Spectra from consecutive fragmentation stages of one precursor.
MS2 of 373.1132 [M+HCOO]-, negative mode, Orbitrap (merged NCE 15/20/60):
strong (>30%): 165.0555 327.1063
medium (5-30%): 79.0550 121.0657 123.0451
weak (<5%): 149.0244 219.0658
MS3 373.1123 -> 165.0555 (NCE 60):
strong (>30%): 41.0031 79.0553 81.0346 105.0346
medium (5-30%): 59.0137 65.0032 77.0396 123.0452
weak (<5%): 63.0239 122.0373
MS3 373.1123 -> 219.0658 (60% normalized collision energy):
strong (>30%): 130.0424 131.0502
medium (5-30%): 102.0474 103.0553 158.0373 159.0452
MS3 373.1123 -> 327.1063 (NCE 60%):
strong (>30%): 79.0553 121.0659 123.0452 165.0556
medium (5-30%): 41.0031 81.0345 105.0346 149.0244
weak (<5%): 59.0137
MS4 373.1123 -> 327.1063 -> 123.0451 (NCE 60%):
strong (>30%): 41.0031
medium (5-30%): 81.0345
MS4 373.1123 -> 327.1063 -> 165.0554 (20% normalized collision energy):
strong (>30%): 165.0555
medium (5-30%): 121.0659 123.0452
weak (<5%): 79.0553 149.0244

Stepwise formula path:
C16H21O10- -(C7H12O7)-> C9H9O3-
C16H21O10- -(C4H10O6)-> C12H11O4-
C16H21O10- -(CH2O2)-> C15H19O8- -(C8H12O6)-> C7H7O2-
C16H21O10- -(CH2O2)-> C15H19O8- -(C6H10O5)-> C9H9O3-
- Elemental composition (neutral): C15H20O8
- Class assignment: Carbohydrates and carbohydrate conjugates
- Write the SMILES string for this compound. CC(=O)c1c(C)cc(OC2OC(CO)C(O)C(O)C2O)cc1O
